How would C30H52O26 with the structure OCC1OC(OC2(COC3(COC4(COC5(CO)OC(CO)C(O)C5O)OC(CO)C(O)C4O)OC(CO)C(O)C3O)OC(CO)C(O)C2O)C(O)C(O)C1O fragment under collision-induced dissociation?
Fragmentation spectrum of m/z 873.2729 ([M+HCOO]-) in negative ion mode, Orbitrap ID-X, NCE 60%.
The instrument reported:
59.013   62
71.013   81
73.029   10
83.013   6
85.029   29
87.008   6
89.024   100
95.013   6
97.029   3
99.008   4
101.024   55
111.008   7
113.024   48
119.035   7
125.024   4
129.019   4
131.035   4
143.035   4
161.045   4
179.055   3
